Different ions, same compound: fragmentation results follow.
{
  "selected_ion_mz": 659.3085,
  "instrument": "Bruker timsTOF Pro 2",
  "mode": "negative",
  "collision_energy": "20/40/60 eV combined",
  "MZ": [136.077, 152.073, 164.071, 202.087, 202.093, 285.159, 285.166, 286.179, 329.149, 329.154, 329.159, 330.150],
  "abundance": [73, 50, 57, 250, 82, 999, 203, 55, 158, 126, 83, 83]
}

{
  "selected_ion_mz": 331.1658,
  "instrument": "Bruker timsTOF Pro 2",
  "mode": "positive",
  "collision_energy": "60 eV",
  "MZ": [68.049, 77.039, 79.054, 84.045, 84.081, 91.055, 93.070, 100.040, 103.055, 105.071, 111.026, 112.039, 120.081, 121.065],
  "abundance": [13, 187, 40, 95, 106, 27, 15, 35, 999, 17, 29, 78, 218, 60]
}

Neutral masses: 330.1579 from 659.3085 as [2M-H]-, 330.1585 from 331.1658 as [M+H]+.
Predicted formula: C18H22N2O4
Fragment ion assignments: from the [2M-H]- precursor, 329.149 C18H21N2O4-, 285.159 C17H21N2O2-, 202.087 C12H12NO2-, 164.071 C9H10NO2-, 136.077 C8H10NO-
SMILES: CC(NC(=O)C1CC(=O)N(CC2CC2)C1)(C(=O)O)c1ccccc1
